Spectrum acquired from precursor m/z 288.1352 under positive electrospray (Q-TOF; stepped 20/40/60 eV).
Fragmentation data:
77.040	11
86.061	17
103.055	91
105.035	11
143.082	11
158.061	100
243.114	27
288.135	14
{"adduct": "[M+H]+", "formula": "C15H17N3O3", "smiles": "NC(=O)C1CC(O)CN1Cc1ncc(-c2ccccc2)o1"}
